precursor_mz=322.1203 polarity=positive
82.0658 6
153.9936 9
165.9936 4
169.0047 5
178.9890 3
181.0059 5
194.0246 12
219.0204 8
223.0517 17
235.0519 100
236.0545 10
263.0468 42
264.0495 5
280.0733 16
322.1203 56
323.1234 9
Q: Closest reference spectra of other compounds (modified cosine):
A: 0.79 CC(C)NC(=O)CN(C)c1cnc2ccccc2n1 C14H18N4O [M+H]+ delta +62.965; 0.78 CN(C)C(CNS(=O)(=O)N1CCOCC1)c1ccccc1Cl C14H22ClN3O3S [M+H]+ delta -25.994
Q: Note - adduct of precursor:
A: [M+H]+
Q: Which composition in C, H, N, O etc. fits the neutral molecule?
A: C13H18F3N3OS
Q: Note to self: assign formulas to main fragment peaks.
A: 263.0468 C10H10F3N2OS+; 235.0519 C9H10F3N2S+; 223.0517 C8H10F3N2S+
Q: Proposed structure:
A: CC(C)N1C(=O)CN(c2ncc(C(F)(F)F)s2)CC1(C)C
Q: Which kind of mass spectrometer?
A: Bruker timsTOF Pro 2
Q: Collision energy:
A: 20/40/60 eV combined
Q: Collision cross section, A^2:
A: 172.0
